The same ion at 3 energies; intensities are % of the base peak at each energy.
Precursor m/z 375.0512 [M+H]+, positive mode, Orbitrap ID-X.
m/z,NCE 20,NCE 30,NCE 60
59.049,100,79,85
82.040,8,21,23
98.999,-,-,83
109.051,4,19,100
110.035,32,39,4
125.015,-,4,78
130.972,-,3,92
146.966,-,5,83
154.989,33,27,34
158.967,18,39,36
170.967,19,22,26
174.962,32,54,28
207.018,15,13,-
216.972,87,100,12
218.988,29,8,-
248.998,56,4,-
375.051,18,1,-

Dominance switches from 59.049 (C3H7O+) to 109.051 (C4H5N4+) across the collision energy range.
1. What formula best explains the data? C13H15ClN4O5S
2. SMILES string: COCCOc1ccc(Cl)cc1S(=O)(=O)NC(=O)c1cnnn1C
